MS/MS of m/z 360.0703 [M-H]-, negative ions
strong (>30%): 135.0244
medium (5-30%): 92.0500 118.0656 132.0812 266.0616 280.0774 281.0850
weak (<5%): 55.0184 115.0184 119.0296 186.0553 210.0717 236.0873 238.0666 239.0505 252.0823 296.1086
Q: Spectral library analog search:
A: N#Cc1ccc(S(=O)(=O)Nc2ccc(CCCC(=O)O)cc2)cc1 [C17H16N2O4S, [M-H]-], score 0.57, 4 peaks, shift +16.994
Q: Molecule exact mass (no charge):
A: 361.0784
Q: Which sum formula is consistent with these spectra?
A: C18H16FNO4S
Q: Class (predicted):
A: Phenylpropanoids and polyketides > Stilbenes
Q: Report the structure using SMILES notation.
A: CC1(C)OC(c2ccc(S(N)(=O)=O)cc2)=C(c2cccc(F)c2)C1=O
Q: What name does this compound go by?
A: Polmacoxib
Q: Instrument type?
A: Orbitrap ID-X
Q: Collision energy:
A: NCE 60%
